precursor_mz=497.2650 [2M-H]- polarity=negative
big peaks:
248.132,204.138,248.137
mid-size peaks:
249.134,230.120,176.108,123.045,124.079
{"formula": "C14H19NO3", "smiles": "O=C(O)C1CC1C1CC1NC(=O)C12CCCC1C2", "instrument": "Bruker timsTOF Pro 2", "collision_energy": "20/40/60 eV combined", "ccs": "220.9"}
